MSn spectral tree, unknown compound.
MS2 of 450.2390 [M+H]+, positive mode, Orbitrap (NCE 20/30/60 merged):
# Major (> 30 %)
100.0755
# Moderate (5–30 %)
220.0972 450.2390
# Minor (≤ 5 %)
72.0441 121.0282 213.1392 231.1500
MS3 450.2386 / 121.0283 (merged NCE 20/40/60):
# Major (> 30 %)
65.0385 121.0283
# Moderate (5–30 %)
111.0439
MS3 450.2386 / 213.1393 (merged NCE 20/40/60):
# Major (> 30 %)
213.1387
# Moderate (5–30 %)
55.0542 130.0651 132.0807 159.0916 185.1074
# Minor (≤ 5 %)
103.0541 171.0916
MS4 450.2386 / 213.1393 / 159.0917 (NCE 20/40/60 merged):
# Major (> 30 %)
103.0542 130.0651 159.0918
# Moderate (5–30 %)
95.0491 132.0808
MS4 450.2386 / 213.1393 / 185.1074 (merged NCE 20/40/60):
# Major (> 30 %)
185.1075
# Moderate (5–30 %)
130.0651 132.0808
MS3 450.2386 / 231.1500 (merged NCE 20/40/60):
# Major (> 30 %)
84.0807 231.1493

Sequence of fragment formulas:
C26H32N3O4+, minus C19H27N3O2 gives C7H5O2+
C26H32N3O4+, minus C12H15NO4 gives C14H17N2+, minus C4H6 gives C10H11N2+
C26H32N3O4+, minus C12H15NO4 gives C14H17N2+, minus C2H4 gives C12H13N2+
C26H32N3O4+, minus C12H13NO3 gives C14H19N2O+
formula: C26H31N3O4
smiles: CC(=O)NCCCOc1ccc(C(=O)N2CCC(N3C(=O)CCc4ccccc43)CC2)cc1
